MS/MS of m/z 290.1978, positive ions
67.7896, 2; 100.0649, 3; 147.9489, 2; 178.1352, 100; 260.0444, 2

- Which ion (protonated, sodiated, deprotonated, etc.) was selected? [M+H]+
- So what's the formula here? C15H23N5O
- What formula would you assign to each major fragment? 178.1352 C10H16N3+
- What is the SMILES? c1(C(C)C)noc(C(C)N2CCCc3c(cnn3C)C2)n1
- Instrument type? Bruker timsTOF Pro 2
- Energy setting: stepped 20/40/60 eV
- Collision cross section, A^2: 247.6
